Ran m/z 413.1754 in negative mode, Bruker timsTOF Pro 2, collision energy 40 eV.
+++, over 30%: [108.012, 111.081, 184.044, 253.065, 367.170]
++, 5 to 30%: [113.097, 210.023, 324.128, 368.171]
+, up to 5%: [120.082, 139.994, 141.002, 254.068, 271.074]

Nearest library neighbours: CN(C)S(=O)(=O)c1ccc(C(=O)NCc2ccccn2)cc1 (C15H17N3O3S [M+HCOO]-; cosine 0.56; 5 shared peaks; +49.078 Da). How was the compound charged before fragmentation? [M+HCOO]-. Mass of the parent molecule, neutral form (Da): 368.1770. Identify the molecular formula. C18H28N2O4S. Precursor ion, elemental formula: C19H29N2O6S-. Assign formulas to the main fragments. 367.170 C18H27N2O4S-, 324.128 C16H22NO4S-, 253.065 C11H13N2O3S-, 210.023 C9H8NO3S-, 184.044 C8H10NO2S-, 113.097 C7H13O-, 111.081 C7H11O-, 108.012 C2H6NO2S-. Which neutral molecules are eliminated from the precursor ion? CH2O2 (formic acid from the adduct) to 367.170. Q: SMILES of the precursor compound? CN(C)S(=O)(=O)c1cccc(C(=O)NCCOC2CCCCCC2)c1.
